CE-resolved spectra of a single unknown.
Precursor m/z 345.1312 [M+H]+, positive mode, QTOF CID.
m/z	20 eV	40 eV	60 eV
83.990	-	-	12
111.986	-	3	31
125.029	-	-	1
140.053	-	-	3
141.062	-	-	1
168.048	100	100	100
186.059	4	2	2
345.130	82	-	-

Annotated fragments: 168.048 C8H10NOS+; 111.986 C4H2NOS+; 83.990 C3H2NS+
Which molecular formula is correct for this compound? C15H24N2O3S2
Molecular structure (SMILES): CCCN(C(=O)c1csc(C(C)(C)C)n1)C1CCS(=O)(=O)C1
Any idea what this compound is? 2-tert-butyl-N-(1,1-dioxo-1lambda6-thiolan-3-yl)-N-propyl-1,3-thiazole-4-carboxamide
